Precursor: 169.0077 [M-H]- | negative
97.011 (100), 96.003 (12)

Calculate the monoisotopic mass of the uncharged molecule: 170.0150. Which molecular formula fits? C6H6N2O2S. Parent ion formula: C6H5N2O2S-. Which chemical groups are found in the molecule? carboxylic acid. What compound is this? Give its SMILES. O=C(O)c1snnc1C1CC1. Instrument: Orbitrap ID-X. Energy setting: NCE 20/30/60 merged.
